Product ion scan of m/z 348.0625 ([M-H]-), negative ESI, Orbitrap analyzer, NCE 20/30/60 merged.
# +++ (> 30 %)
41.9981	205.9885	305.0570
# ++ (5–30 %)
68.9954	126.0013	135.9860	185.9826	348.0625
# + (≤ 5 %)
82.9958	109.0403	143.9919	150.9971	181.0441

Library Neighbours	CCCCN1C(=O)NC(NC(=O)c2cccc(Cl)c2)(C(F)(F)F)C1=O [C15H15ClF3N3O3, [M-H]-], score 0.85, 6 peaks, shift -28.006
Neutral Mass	349.0708
Candidate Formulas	C14H15F3NO4P (+2.0 ppm), C13H14F3N3O3S (-2.9 ppm), C18H14ClF2NO2 (+4.8 ppm), C21H10F3NO (-4.8 ppm); 53 CHNOPSFCl formulas within 5 ppm
Formula	C13H14F3N3O3S
Fragments	305.0570 C12H12F3N2O2S-, 185.9826 C7H2F2NOS-, 150.9971 C6H3N2OS-, 135.9860 C6H2NOS-, 82.9958 C4H3S-, 68.9954 CF3-, 41.9981 CNO-
Name	N-[1-(2-methylpropyl)-2,5-dioxo-4-(trifluoromethyl)imidazolidin-4-yl]thiophene-2-carboxamide
Smiles	CC(C)CN1C(=O)NC(NC(=O)c2cccs2)(C(F)(F)F)C1=O
